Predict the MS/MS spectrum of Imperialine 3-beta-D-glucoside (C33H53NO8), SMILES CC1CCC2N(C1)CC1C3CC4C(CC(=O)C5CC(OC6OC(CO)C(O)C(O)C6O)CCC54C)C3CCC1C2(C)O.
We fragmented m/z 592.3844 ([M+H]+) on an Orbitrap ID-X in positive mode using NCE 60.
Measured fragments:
{96.0802 3; 98.0959 3; 112.1114 3; 138.1272 63; 394.3096 2; 412.3209 8; 574.3732 100}
